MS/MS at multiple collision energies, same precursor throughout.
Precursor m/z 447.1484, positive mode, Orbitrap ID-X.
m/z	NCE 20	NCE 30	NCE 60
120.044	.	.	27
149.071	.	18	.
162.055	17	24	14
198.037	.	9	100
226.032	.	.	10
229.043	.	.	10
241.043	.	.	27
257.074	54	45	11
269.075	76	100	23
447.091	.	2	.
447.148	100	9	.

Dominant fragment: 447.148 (C24H23N4O3S+) at low energy, 198.037 (C12H8NS+) at high energy.
adduct: [M+H]+
fragments: 269.075 C15H13N2OS+; 257.074 C14H13N2OS+; 241.043 C13H9N2OS+; 229.043 C12H9N2OS+; 226.032 C13H8NOS+; 198.037 C12H8NS+; 162.055 C9H8NO2+; 149.071 C8H9N2O+
formula: C24H22N4O3S
smiles: CCN1C(=O)c2cccnc2Sc2cc(CNC(=O)c3ccc(NC(C)=O)cc3)ccc21
name: 4-ACETAMIDO-N-[(6-ETHYL-5-OXO-5,6-DIHYDROPYRIDO[2,3-B][1,5]BENZOTHIAZEPIN-9-YL)METHYL]BENZAMIDE
